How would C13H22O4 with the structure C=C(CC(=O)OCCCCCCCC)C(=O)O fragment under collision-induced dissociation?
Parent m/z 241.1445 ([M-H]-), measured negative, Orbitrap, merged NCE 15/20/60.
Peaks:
High (above 30% of base peak): m/z 111.0084
Mid (5-30%): m/z 67.0186; 127.1128; 241.1441
